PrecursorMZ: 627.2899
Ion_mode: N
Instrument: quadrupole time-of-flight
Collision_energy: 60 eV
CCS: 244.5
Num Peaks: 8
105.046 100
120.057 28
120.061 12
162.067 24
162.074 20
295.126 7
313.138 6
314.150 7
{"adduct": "[2M-H]-", "formula": "C15H18N6O2", "groups": "amide, nitrile", "name": "5-cyano-N,1-dimethyl-N-{[(2S,3S)-3-(1H-1,2,4-triazol-5-yl)oxolan-2-yl]methyl}-1H-pyrrole-2-carboxamide", "smiles": "CN(CC1OCCC1c1ncn[nH]1)C(=O)c1ccc(C#N)n1C"}
